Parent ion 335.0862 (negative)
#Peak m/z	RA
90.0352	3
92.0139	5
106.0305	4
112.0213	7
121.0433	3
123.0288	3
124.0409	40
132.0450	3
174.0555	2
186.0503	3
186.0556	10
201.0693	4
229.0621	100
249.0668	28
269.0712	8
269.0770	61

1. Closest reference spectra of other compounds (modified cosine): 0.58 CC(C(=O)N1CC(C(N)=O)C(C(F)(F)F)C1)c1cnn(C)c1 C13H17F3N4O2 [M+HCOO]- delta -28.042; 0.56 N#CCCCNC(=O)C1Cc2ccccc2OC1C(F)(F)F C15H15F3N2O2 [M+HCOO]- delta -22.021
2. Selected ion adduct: [M+HCOO]-
3. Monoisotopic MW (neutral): 290.0878
4. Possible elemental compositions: C12H13F3N2O3 (+0.6 ppm), C6H14F3N6O2P (+4.1 ppm), C10H18F3O4P (-5.1 ppm), C20H12F2 (-9.3 ppm); 43 CHNOPSFCl formulas within 10 ppm
5. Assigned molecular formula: C12H13F3N2O3
6. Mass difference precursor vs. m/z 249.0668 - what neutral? CH4F2O2
7. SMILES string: Cc1cc(C(=O)N2CC(C(N)=O)C(C(F)(F)F)C2)co1
8. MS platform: Bruker timsTOF Pro 2
9. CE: 20/40/60 eV combined
10. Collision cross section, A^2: 168.3
